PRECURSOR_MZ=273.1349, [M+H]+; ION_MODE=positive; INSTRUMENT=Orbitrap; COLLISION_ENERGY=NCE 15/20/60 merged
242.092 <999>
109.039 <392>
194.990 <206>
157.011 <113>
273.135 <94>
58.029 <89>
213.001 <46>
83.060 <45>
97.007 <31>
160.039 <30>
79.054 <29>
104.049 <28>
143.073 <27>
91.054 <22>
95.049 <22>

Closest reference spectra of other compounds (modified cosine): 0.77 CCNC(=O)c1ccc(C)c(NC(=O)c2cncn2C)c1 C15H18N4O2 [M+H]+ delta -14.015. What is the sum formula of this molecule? C14H16N4O2. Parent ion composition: C14H17N4O2+. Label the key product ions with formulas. 242.092 C13H12N3O2+, 109.039 C5H5N2O+, 97.007 C8H+, 83.060 C4H7N2+, 58.029 C2H4NO+. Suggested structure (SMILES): c1(C(=O)Nc2cc(C(=O)NC)ccc2C)ccnn1C. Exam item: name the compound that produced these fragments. 1-methyl-N-[2-methyl-5-(methylcarbamoyl)phenyl]-1H-pyrazole-5-carboxamide.
